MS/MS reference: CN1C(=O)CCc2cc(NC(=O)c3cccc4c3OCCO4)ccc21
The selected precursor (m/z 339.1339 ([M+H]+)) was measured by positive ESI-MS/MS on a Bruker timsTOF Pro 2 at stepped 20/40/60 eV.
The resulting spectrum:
peak	mz	Relative	annotation
1	163.0397	100	C9H7O3+
2	339.1346	88	C19H19N2O4+
3	107.0130	23	C6H3O2+
4	175.0873	13	C10H11N2O+
5	107.0495	7	C7H7O+
6	147.0920	6	C9H11N2+
7	77.0385	6	C6H5+
8	137.0602	6	C8H9O2+
9	135.0445	5	C8H7O2+
10	79.0542	4	C6H7+
11	137.0240	3	C7H5O3+
12	121.0290	3	C7H5O2+
13	203.0820	2	C11H11N2O2+
